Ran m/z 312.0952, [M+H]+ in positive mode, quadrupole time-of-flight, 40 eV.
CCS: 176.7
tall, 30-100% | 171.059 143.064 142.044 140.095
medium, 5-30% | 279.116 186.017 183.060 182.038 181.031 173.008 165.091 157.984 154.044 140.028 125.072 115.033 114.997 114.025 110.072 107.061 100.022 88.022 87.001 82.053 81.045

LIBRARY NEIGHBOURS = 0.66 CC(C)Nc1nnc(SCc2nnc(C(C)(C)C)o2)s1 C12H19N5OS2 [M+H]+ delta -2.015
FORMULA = C12H17N5OS2
SMILES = CC(C)(C)c1nnc(CSc2nnc(NC3CC3)s2)o1
